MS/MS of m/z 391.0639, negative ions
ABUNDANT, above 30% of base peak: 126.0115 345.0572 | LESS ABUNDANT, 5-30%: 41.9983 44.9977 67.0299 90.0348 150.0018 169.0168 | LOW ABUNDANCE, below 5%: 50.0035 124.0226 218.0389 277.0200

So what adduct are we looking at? [M+HCOO]-. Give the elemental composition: C16H15ClN4OS. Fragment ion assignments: 345.0572 C16H14ClN4OS-; 169.0168 C7H6ClN2O-; 126.0115 C6H5ClN-; 90.0348 C6H4N-; 41.9983 CNO-. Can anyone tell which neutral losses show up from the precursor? CH2O2 (formic acid from the adduct) to 345.0572. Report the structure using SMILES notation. O=C(NCC(c1ccsc1)n1cccn1)Nc1ccccc1Cl. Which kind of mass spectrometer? Orbitrap ID-X, MSn scans merged into one pseudo-MS2. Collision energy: stepped or merged NCE 15/20/40/60.
